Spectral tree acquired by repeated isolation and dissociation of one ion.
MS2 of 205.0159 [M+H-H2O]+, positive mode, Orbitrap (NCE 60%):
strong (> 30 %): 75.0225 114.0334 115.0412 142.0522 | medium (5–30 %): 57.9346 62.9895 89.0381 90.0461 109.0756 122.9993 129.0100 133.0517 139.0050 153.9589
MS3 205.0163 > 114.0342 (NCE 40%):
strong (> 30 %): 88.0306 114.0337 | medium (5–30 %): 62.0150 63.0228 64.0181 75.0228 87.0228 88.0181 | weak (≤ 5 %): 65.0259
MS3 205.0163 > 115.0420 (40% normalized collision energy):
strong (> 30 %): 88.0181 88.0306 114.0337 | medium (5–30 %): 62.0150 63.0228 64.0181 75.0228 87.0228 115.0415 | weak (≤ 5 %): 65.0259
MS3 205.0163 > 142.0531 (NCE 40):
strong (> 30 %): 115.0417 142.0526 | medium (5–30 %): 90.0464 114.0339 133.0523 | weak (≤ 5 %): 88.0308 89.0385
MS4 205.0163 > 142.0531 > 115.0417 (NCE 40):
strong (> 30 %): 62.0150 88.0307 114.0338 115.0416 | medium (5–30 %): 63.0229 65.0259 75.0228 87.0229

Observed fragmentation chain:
C10H6ClN2O+ -(CClO)-> C9H6N2+ -(CHN)-> C8H5N+
Formula	C10H7ClN2O2
Name	1-(2-chlorophenyl)-1H-pyrazole-3-carboxylic acid
Smiles	O=C(O)c1ccn(-c2ccccc2Cl)n1
